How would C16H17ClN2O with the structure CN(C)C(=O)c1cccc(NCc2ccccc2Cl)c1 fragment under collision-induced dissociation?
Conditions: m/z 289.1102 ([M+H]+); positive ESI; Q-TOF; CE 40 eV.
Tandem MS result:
72.0447  0.256
125.0161  1.000
180.0817  0.148
181.0887  0.126
216.0578  0.089
244.0524  0.061
Ion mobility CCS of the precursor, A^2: 165.5
